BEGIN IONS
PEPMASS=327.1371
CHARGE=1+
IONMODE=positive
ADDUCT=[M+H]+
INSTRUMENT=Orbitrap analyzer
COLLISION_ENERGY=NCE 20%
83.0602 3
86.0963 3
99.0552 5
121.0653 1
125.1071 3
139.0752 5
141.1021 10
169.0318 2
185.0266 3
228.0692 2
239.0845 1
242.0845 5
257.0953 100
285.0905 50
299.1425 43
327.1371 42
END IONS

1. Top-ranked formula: C15H22N2O4S
2. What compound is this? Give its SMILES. CCOc1cccc(S(=O)(=O)N2CCN(C(C)C)C(=O)C2)c1
